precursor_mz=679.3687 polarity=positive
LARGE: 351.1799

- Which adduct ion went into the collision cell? [2M+Na]+
- Monoisotopic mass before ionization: 328.1899
- Formula: C18H24N4O2
- Assign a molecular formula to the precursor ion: C36H48N8NaO4+
- Instrument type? Bruker timsTOF Pro 2
- CE: 40 eV
- Collision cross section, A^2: 259.7
